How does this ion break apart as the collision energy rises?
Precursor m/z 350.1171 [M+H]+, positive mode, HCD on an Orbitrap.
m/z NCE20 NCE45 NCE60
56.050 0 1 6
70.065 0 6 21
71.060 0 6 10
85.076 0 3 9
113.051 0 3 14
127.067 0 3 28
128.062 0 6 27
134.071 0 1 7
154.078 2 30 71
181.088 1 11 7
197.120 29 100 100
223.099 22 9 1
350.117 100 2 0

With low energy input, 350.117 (C16H18ClFN5O+) is the prominent product ion; with high energy input, 197.120 (C9H14FN4+) is.
- Main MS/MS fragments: 223.099 C10H12FN4O+, 197.120 C9H14FN4+, 181.088 C8H10FN4+, 154.078 C7H9FN3+, 128.062 C5H7FN3+, 113.051 C5H6FN2+, 71.060 C3H7N2+, 70.065 C4H8N+
- Suggest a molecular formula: C16H17ClFN5O
- Name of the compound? N-(2-Chlorophenyl)-4-(5-fluoro-6-methylpyrimidin-4-yl)piperazine-1-carboxamide
- Annotated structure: Cc1ncnc(N2CCN(C(=O)Nc3ccccc3Cl)CC2)c1F
